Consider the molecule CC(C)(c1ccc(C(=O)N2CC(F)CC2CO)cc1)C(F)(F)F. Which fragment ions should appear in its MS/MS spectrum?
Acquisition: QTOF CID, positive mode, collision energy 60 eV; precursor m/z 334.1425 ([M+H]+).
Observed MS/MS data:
dominant (above 30% of base peak):
91.055 109.045 127.036 127.054 [C10H7+] 145.027 146.053 147.061 [C10H8F+] 159.042 215.070
intermediate (5-30%):
102.072 [C5H9FN+] 103.055 117.070 [C9H9+] 118.078 [C9H10+] 123.061 137.077 141.051 146.073 [C10H10O+] 152.044 167.068 187.073 [C10H10F3+]
CCS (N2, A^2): 175.4
